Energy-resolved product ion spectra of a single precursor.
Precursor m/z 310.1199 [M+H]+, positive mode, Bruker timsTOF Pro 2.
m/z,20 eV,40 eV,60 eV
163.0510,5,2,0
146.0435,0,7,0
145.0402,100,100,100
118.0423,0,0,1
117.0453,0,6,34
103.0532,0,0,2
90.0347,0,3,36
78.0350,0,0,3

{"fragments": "145.0402 C8H5N2O+; 117.0453 C7H5N2+", "formula": "C17H15N3O3", "smiles": "O=C(NCC(C(=O)O)c1ccccc1)c1cnn2ccccc12"}
